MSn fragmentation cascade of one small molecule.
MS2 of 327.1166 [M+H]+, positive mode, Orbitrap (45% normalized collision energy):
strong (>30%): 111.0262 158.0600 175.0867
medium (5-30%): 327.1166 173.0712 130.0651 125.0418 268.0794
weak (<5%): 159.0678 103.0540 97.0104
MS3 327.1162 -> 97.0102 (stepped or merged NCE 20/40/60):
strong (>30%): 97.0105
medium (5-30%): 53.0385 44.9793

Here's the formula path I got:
C18H19N2O2S+ -(C13H14N2O2)-> C5H5S+
formula: C18H18N2O2S
smiles: Cc1ccsc1CCC(=O)NCc1cncc(-c2ccoc2)c1
